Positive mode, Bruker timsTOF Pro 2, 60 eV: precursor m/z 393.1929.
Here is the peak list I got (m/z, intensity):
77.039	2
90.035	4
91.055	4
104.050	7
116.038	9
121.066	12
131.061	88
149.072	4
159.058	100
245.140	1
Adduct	[M+H]+
Neutral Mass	392.1848
Fragments	159.058 C9H7N2O+, 131.061 C8H7N2+, 121.066 C8H9O+
Formula	C22H24N4O3
Smiles	COc1cccc(CC(=O)N2CCN(C(=O)c3ccc4c(c3)ncn4C)CC2)c1
